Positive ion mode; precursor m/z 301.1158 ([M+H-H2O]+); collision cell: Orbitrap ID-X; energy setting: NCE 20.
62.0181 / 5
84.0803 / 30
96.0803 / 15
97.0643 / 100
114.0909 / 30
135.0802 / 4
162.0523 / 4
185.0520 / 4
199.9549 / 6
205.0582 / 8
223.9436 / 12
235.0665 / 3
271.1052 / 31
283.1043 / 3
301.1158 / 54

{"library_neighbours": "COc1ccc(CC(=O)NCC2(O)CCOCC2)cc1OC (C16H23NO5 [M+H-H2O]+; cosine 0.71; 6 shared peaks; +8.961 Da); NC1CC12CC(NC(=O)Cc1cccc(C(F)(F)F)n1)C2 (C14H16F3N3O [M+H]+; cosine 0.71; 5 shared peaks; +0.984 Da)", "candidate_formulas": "C14H17F3N2O3 (-0.1 ppm), C10H23ClN2O7 (-0.9 ppm), C15H21F2O3P (-1.7 ppm); 29 CHNOPSFCl formulas within 5 ppm", "formula": "C14H17F3N2O3", "fragments": "271.1052 C13H14F3N2O+, 205.0582 C8H8F3N2O+, 185.0520 C8H7F2N2O+, 162.0523 C7H7F3N+, 114.0909 C6H12NO+, 97.0643 C6H9O+, 96.0803 C6H10N+, 84.0803 C5H10N+", "groups": "alcohol, urea, benzene ring, trifluoromethyl", "smiles": "O=C(NCC1(O)CCOCC1)Nc1ccccc1C(F)(F)F"}
